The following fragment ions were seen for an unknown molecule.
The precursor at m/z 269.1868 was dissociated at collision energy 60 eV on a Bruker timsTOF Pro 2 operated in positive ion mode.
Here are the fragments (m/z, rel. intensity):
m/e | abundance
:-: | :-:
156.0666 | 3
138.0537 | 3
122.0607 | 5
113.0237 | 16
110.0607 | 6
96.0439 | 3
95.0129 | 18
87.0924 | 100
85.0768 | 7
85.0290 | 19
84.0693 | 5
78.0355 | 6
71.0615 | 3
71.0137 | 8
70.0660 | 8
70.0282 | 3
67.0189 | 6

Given [M+H]+, one obtains M = 269.1868 - 1.0073 = 268.1795 Da.
The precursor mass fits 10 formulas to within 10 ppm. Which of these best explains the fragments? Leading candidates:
C14H24N2O3 +3.1 ppm, 99%
C12H26F2N2S +3.9 ppm, 64%
C12H21FN6 -6.2 ppm, 67%
Second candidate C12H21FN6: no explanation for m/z 85.0290. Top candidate C14H24N2O3: C4H5O2+.
Given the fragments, C14H24N2O3 is the most plausible formula (+3.1 ppm; RDBE 4).
Fragment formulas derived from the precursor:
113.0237 C5H5O3+, loss of C9H20N2
110.0607 C6H8NO+, loss of C8H17NO2
95.0129 C5H3O2+, loss of C9H22N2O
87.0924 C4H11N2+, loss of C10H14O3
85.0768 C4H9N2+, loss of C10H16O3
85.0290 C4H5O2+, loss of C10H20N2O
71.0137 C3H3O2+, loss of C11H22N2O
70.0660 C4H8N+, loss of C10H17NO3
67.0189 C4H3O+, loss of C10H22N2O2
The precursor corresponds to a C14H24N2O3 species with structure CCC(C)(C)N1CCN(C(=O)C2CC2C(=O)O)CC1.
